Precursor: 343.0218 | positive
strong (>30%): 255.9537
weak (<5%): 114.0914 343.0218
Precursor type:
[M+H]+
Formula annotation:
C12H15BrN4OS
Name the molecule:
6-bromo-N-[2-(morpholin-4-yl)ethyl]thieno[3,2-d]pyrimidin-4-amine
Can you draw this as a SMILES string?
Brc1cc2ncnc(NCCN3CCOCC3)c2s1
Which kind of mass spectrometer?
Orbitrap ID-X
Energy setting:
30% (normalized)
